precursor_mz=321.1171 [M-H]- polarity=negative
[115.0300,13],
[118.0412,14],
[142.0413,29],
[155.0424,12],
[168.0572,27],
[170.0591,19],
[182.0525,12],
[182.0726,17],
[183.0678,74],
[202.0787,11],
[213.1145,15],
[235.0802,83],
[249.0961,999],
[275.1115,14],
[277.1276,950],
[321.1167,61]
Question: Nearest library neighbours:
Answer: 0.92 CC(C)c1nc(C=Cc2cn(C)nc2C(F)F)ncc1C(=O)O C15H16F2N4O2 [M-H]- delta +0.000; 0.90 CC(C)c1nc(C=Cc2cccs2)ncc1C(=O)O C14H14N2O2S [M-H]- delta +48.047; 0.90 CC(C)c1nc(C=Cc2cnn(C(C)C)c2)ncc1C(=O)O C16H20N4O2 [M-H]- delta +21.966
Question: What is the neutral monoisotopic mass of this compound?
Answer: 322.1241
Question: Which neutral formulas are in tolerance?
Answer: C15H16F2N4O2 (+0.8 ppm), C17H20ClFN2O (-1.4 ppm), C19H24Cl2 (-3.5 ppm), C18H23FS2 (+5.8 ppm); 53 CHNOPSFCl formulas within 10 ppm
Question: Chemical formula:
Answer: C15H16F2N4O2
Question: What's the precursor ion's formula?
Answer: C15H15F2N4O2-
Question: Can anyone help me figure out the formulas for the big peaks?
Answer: 277.1276 C14H15F2N4-, 249.0961 C12H11F2N4-, 235.0802 C11H9F2N4-
Question: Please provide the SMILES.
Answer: CC(C)c1nc(C=Cc2cnn(CC(F)F)c2)ncc1C(=O)O
Question: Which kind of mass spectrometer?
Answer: Bruker timsTOF Pro 2
Question: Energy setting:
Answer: stepped 20/40/60 eV
Question: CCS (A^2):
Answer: 188.2
